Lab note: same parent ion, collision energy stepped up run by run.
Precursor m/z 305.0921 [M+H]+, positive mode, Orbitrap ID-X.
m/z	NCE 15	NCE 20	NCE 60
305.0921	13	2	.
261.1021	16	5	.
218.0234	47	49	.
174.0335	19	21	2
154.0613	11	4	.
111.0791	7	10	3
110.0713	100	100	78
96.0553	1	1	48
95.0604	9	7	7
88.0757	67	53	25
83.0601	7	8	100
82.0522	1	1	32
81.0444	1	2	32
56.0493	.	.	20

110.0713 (C5H8N3+) rules the low-energy spectrum, and 83.0601 (C4H7N2+) rules the high-energy one.
1. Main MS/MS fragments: 261.1021 C9H17N4O3S+; 218.0234 C6H8N3O4S+; 174.0335 C5H8N3O2S+; 154.0613 C6H8N3O2+; 110.0713 C5H8N3+; 96.0553 C4H6N3+; 88.0757 C4H10NO+; 83.0601 C4H7N2+
2. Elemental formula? C10H16N4O5S
3. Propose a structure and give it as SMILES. Cn1nccc1C(NS(=O)(=O)N1CCOCC1)C(=O)O
